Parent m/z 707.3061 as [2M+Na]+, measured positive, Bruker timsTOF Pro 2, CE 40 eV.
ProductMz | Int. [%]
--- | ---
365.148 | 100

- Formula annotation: C19H22N2O4
